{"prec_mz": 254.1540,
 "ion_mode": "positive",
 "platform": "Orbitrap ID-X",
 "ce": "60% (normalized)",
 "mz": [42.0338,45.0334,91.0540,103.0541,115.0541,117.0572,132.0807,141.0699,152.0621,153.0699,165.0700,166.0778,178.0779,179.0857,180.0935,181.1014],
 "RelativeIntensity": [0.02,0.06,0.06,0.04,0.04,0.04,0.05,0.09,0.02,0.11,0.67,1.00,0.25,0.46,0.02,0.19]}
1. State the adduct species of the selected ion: [M+H]+
2. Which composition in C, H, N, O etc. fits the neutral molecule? C17H19NO
3. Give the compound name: Nefopam
4. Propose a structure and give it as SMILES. CN1CCOC(c2ccccc2)c2ccccc2C1
